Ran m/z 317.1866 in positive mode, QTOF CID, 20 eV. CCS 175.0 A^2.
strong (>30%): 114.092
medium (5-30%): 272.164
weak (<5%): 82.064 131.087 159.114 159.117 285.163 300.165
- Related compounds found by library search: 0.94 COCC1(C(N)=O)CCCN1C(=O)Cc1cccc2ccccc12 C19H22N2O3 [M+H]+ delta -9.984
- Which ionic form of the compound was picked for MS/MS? [M+H]+
- Formula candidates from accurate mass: C18H24N2O3 (+2.0 ppm), C14H28F3O2P (+4.5 ppm), C12H26F2N2O5 (-5.2 ppm), C13H24F4N2O2 (+6.1 ppm), C13H22F2N6O (-9.5 ppm); 24 CHNOPSFCl formulas within 10 ppm
- Elemental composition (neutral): C18H24N2O3
- Single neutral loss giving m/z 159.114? C11H10O
- Which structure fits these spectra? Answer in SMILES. COCC1(C(N)=O)CCCN1C(=O)Cc1ccc2c(c1)CCC2
